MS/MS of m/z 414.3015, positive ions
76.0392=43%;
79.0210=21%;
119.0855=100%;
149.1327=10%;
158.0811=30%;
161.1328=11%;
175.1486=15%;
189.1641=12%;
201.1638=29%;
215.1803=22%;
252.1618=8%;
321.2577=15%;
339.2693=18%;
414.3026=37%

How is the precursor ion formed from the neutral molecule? [M+H-2H2O]+. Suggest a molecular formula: C26H43NO5. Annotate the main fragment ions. 339.2693 C24H35O+; 321.2577 C24H33+; 215.1803 C16H23+; 201.1638 C15H21+; 175.1486 C13H19+; 158.0811 C7H12NO3+; 119.0855 C9H11+; 76.0392 C2H6NO2+. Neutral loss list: C2H5NO2 (glycine) to 339.2693. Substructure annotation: carboxylic acid, amide, alcohol, steroid-type tetracycle. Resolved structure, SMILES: CC(CCC(=O)NCC(=O)O)C1CCC2C3C(O)CC4CC(O)CCC4(C)C3CCC12C. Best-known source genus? Homo. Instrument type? Orbitrap ID-X. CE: NCE 20%.
